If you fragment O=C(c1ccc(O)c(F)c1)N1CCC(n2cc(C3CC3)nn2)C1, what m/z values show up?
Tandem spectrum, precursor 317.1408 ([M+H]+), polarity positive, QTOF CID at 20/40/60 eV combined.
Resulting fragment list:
[70.066, 107] = C4H8N+
[83.030, 131] = C5H4F+
[110.072, 29]
[111.025, 150] = C6H4FO+
[134.097, 41]
[139.020, 1000] = C7H4FO2+
[151.123, 178]
[179.130, 37]
[208.077, 145] = C11H11FNO2+
[261.104, 39]
[289.136, 60]
[317.141, 102] = C16H18FN4O2+
CCS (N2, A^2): 175.6
